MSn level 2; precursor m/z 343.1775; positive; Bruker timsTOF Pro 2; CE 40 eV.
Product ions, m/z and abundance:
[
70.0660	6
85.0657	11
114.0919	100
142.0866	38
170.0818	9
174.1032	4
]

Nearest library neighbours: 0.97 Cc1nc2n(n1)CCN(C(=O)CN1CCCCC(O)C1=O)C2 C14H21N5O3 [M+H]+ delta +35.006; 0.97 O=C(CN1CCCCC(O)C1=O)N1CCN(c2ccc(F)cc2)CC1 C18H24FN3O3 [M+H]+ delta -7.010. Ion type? [M+H]+. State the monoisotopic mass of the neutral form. 342.1692. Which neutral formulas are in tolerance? C9H24FN8O3P (+2.7 ppm), C18H22N4O3 (+3.0 ppm), C10H26N6O5S (+4.9 ppm), C23H22N2O (-8.7 ppm); 46 CHNOPSFCl formulas within 10 ppm. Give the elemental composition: C18H22N4O3. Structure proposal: Cc1ccccc1-c1cc(NC(=O)CN2CCCCC(O)C2=O)[nH]n1.
